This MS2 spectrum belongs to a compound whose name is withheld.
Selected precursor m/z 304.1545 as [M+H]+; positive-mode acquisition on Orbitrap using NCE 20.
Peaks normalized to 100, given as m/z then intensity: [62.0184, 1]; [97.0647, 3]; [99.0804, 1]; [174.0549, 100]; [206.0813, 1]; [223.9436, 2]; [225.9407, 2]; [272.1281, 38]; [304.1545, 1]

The [M+H]+ assignment implies a neutral mass of 304.1545 - 1.0073 = 303.1472 Da.
Within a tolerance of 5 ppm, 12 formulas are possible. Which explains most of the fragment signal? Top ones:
C8H23FN5O4P +0.2 ppm, 95%
C9H23ClFN5O3 -0.4 ppm, 93%
C17H21NO4 +0.5 ppm, 97%
C10H21N7O2S -1.7 ppm, 30%
C12H22ClN5O2 +3.4 ppm, 30%
On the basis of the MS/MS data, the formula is C17H21NO4 (+0.5 ppm; 8 rings and double bonds).
Fragment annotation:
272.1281 C16H18NO3+, loss of methanol (CH4O)
174.0549 C10H8NO2+, loss of C7H14O2
97.0647 C6H9O+, loss of C11H13NO3
ID: COCc1c(C(=O)NC2(C)CCOCC2)oc2ccccc12  FORMULA: C17H21NO4
